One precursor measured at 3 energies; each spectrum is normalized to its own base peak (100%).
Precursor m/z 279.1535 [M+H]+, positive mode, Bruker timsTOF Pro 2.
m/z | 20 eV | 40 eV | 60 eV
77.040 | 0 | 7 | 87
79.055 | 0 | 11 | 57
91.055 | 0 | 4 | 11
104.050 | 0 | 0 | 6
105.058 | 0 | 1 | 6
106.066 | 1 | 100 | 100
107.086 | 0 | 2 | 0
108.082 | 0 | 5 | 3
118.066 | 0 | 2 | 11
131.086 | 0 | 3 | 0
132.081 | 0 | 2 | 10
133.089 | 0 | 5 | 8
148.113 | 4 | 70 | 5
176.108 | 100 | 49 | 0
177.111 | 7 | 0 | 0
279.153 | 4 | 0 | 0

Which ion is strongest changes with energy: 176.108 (C11H14NO+) at the low end, 106.066 (C7H8N+) at the high end.
Question: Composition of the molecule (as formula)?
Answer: C15H22N2OS
Question: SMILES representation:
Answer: Cc1ccc(C(=O)N2CCSCC2)cc1NC(C)C
